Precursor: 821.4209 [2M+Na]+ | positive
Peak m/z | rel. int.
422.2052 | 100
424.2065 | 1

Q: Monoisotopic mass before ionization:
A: 399.2158
Q: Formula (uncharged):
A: C22H29N3O4
Q: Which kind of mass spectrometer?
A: Bruker timsTOF Pro 2
Q: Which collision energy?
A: 20 eV
Q: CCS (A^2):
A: 282.6
